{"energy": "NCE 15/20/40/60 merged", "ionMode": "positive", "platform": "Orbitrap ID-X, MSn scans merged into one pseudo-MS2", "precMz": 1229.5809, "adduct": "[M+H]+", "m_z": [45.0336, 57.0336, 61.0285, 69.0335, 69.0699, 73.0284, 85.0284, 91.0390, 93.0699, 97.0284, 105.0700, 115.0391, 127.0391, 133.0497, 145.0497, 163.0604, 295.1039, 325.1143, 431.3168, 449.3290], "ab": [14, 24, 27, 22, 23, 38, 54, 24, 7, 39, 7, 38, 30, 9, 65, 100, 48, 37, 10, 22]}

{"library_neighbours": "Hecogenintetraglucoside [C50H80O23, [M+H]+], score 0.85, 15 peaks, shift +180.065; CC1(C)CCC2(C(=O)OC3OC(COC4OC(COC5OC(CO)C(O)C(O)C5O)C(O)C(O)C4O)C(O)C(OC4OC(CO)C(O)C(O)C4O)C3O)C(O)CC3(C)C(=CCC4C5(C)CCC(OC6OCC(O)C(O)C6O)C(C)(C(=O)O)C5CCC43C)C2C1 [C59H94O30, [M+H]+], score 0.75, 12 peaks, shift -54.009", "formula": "C56H92O29", "class": "Lipids and lipid-like molecules > Steroids and steroid derivatives > Steroidal glycosides", "smiles": "CC1CCC2(OC1)OC1C(O)C3C4CCC5CC(OC6OC(CO)C(OC7OC(CO)C(O)C(OC8OCC(O)C(O)C8O)C7OC7OC(CO)C(O)C(OC8OC(CO)C(O)C(O)C8O)C7O)C(O)C6O)C(O)CC5(C)C4CCC3(C)C1C2C", "name": "Digitonin", "main_genus": "Digitalis"}
